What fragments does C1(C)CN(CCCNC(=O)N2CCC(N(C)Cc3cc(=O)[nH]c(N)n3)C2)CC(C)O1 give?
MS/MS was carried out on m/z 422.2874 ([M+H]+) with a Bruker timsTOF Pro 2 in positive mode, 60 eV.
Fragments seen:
m/z | Relative
70.065 | 0.09
96.044 | 0.12
97.040 | 0.06
98.097 | 0.16
113.072 | 0.07
125.071 | 0.15
130.123 | 0.17
141.103 | 0.31
155.094 | 0.08
179.093 | 0.09
181.134 | 0.18
199.145 | 1.00
